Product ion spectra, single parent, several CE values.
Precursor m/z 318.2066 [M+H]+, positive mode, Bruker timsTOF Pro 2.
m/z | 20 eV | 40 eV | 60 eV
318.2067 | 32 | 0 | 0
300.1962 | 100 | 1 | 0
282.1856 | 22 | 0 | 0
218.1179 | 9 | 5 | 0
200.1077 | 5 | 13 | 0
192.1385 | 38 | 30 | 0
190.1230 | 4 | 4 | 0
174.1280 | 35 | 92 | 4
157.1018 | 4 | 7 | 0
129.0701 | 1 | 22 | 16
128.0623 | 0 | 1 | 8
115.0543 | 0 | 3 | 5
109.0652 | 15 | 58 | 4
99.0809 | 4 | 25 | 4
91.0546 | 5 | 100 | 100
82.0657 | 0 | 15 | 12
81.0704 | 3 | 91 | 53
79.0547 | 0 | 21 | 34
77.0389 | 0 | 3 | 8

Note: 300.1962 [C19H26NO2+] is the top peak at low CE, replaced by 91.0546 [C7H7+] once the energy is high.
- Formula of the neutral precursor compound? C19H27NO3
- Structure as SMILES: c1(C2(CO)CCCN(C(=O)C3(O)CCCCC3)C2)ccccc1
